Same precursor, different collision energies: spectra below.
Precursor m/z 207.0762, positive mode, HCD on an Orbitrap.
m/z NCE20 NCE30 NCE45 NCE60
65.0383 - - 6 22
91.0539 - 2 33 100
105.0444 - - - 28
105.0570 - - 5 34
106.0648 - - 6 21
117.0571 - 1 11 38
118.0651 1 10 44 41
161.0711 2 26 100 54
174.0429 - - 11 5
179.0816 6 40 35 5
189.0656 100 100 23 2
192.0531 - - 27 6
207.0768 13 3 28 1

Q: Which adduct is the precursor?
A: [M+H]+
Q: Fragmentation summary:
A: 192.0531 C9H8N2O3+, 189.0656 C10H9N2O2+, 179.0816 C9H11N2O2+, 174.0429 C9H6N2O2+, 161.0711 C9H9N2O+, 118.0651 C8H8N+, 117.0571 C8H7N+, 106.0648 C7H8N+
Q: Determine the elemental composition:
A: C10H10N2O3
Q: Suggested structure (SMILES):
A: c1ccc(C(=O)O)cc1N1CCNC1=O
